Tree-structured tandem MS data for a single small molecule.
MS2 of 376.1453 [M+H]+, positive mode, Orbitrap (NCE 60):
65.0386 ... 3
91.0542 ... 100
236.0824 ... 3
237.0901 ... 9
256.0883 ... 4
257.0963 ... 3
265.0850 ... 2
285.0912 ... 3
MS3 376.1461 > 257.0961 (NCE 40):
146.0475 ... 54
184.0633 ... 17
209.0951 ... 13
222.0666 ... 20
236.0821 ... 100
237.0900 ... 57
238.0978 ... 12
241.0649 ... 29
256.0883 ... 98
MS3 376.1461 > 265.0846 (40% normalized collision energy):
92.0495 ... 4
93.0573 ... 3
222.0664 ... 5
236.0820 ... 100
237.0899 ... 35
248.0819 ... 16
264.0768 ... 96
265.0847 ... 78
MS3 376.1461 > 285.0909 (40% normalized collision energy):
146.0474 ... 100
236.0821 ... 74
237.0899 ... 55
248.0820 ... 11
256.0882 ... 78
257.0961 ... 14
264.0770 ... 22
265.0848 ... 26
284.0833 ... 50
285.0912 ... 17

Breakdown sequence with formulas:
C22H19FN3O2+ -(C7H8F)-> C15H11N3O2+
1. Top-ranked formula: C22H18FN3O2
2. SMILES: Cc1cc(F)c(Nc2ncnc3cc(OCc4ccccc4)ccc23)cc1O
